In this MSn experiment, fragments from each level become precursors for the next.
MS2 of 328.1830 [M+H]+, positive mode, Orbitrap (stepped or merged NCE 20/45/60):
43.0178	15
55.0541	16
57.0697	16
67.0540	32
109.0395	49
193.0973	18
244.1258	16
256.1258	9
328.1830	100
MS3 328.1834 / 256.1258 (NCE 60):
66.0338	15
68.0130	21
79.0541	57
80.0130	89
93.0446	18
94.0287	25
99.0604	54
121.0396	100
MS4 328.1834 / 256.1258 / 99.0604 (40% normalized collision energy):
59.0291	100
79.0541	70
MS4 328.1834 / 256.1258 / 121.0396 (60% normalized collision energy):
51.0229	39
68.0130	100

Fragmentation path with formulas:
C16H24F2N3O2+, minus C4H8O gives C12H16F2N3O+, minus C6H8FN3O gives C6H8F+
C16H24F2N3O2+, minus C4H8O gives C12H16F2N3O+, minus C6H11F2N gives C6H5N2O+
FORMULA: C16H23F2N3O2
SMILES: c1(C)c(C(=O)NC2CCC(F)(F)CC2)cnn1C1CCOCC1
